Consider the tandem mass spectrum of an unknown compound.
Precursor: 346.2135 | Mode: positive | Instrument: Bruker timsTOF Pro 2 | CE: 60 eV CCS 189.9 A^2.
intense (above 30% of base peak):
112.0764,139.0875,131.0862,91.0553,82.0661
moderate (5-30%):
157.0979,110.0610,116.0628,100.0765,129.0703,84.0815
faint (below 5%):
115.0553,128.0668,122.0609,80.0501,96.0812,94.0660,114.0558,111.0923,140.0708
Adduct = [M+H]+
Diagnostic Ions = 91.0553 = benzyl/tropylium, 84.0815 = tetrahydropyridinium (piperidine type)
Formula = C19H27N3O3
Rdbe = 8
Groups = amide, alcohol, tertiary amine, benzene ring, piperidine
Smiles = NC(=O)C1(O)CCCN(CCC(=O)NC2CCCc3ccccc32)C1
